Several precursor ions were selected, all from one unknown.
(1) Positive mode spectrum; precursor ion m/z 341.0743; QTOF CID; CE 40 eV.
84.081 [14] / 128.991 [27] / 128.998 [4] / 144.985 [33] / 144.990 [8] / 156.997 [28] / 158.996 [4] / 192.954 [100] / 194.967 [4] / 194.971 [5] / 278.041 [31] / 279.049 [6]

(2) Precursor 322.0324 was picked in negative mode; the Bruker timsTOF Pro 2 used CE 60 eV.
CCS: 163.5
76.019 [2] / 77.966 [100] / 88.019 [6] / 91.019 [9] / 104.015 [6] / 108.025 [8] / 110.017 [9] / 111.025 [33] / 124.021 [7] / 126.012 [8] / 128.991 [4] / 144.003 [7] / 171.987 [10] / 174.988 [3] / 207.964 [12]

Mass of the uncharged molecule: 323.0405 from 341.0743 as [M+NH4]+; 323.0397 from 322.0324 as [M-H]-.
Formula	C12H15ClFNO4S
Fragments	from the [M+NH4]+ precursor, 278.041 C11H14ClFNO2S+, 192.954 C6H3ClFO2S+, 84.081 C5H10N+
Smiles	CC(C)(C)C(NS(=O)(=O)c1ccc(F)cc1Cl)C(=O)O
